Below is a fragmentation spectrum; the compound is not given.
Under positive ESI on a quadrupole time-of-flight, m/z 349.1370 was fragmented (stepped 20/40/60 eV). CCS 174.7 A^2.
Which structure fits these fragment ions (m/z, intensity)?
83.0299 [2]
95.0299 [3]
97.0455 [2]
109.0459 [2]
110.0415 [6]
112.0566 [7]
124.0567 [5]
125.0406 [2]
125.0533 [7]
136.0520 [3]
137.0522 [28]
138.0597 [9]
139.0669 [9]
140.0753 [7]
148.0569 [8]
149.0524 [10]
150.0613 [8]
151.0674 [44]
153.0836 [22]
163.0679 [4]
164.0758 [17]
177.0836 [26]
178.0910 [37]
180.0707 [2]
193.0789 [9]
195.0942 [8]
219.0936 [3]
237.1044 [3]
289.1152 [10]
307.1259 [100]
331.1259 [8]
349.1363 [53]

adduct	[M+H]+
formula	C18H18F2N2O3
smiles	O=C1CCN(CC(O)COc2ccccc2F)c2ccc(F)cc2N1
